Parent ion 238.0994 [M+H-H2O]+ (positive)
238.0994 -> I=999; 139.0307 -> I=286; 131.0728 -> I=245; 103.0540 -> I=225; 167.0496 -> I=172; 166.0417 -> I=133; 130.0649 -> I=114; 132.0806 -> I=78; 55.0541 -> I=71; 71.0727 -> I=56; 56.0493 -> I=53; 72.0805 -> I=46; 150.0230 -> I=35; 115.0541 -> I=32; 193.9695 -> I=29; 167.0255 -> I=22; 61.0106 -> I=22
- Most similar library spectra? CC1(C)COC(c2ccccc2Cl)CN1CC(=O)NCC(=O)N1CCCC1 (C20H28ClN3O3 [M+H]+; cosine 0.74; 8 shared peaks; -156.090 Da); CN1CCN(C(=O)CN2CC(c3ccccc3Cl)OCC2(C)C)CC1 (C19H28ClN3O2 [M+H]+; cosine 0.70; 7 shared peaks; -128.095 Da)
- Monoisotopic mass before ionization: 255.1026
- Empirical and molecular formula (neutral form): C13H18ClNO2
- Groups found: ketone; alcohol; secondary amine; benzene ring; aryl chloride
- What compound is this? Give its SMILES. CC(NC(C)(C)CO)C(=O)c1cccc(Cl)c1
- Putative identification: hydroxybupropion
- Instrument: Orbitrap ID-X
- Energy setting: stepped or merged NCE 20/45/60
